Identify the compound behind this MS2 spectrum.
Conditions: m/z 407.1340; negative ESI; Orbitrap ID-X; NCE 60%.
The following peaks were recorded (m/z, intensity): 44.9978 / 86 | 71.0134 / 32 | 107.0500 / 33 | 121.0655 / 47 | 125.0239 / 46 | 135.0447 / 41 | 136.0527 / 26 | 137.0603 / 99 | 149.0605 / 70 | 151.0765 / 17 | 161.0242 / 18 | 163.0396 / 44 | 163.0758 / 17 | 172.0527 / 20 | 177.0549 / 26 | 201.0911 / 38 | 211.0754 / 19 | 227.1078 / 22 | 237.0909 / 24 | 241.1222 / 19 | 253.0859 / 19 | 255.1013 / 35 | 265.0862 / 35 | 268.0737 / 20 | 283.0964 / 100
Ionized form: [M-H]-
Elemental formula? C20H24O9
Give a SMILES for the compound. C=C1C(O)C2(O)OCC34C(CC5C(C)=CC(=O)C(O)C5(C)C23)OC(=O)C(O)C14O
Library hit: Eurycomanone
Producing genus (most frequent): Eurycoma
